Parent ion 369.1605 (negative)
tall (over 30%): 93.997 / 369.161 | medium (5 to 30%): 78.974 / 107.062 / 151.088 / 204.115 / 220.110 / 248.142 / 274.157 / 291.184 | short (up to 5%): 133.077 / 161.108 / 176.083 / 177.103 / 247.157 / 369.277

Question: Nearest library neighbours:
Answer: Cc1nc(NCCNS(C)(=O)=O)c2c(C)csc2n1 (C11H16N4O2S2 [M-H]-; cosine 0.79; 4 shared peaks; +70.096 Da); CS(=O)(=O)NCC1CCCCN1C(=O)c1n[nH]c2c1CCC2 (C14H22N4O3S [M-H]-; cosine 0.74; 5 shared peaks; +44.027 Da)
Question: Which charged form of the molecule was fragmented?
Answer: [M-H]-
Question: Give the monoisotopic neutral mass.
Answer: 370.1675
Question: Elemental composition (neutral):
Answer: C16H26N4O4S
Question: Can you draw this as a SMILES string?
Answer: C1(C)Cc2c(C(=O)N3CCN(S(C)(=O)=O)C(C)(C)C3)n[nH]c2C(C)O1
Question: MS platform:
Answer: Bruker timsTOF Pro 2
Question: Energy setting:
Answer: 20/40/60 eV combined
Question: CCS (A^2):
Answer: 192.0
